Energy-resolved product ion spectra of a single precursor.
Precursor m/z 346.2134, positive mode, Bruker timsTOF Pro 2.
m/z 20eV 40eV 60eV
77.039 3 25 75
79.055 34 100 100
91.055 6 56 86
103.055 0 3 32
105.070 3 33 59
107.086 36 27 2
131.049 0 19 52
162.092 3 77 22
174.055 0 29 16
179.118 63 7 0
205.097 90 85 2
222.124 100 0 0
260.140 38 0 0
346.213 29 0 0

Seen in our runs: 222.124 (C11H16N3O2+) tops the low-energy scan, 79.055 (C6H7+) tops the high-energy scan.
Which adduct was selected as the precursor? [M+H]+. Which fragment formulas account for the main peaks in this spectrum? 260.140 C14H18N3O2+; 222.124 C11H16N3O2+; 205.097 C11H13N2O2+; 179.118 C10H15N2O+; 174.055 C10H8NO2+; 162.092 C10H12NO+; 131.049 C9H7O+; 107.086 C8H11+. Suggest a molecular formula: C19H27N3O3. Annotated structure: CNC(=O)c1cccc(CCNC(=O)NC2CCOC(C3CC3)C2)c1. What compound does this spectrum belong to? 3-(2-{[(2-cyclopropyloxan-4-yl)carbamoyl]amino}ethyl)-N-methylbenzamide.
